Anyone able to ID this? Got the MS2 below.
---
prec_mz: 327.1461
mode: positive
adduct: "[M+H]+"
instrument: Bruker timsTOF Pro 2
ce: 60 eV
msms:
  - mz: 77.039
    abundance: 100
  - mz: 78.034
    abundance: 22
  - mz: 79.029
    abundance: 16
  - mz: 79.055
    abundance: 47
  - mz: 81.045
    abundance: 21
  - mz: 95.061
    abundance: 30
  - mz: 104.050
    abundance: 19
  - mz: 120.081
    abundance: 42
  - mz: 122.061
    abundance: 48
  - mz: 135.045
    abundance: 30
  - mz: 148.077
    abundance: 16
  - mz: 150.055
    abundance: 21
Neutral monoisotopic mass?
326.1379
Which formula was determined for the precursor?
C17H19N4O3+
Which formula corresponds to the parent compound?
C17H18N4O3
Sum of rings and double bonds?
11
Structure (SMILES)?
Cc1cc(NC(=O)c2ccc(N3CCCC3)nn2)ccc1C(=O)O
Proper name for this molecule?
2-methyl-4-[6-(pyrrolidin-1-yl)pyridazine-3-amido]benzoic acid
